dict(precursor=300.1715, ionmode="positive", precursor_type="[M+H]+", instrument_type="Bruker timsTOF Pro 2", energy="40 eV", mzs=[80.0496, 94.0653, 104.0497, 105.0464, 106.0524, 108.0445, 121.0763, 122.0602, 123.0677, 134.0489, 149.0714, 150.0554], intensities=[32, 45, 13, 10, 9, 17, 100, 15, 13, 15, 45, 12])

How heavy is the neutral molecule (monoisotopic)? 299.1634
Determine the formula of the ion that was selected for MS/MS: C17H22N3O2+
Give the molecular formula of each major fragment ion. 149.0714 C8H9N2O+, 121.0763 C7H9N2+, 94.0653 C6H8N+
Fragment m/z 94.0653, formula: C6H8N+
Q: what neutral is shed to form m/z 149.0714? C9H13NO
What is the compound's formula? C17H21N3O2
Double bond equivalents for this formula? 9
Structural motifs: amide; benzene ring; pyrazole
Structure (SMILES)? CCOc1ccccc1N(C)C(=O)C1CC1c1cnn(C)c1
Which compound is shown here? (1R,2R)-N-(2-ethoxyphenyl)-N-methyl-2-(1-methyl-1H-pyrazol-4-yl)cyclopropane-1-carboxamide
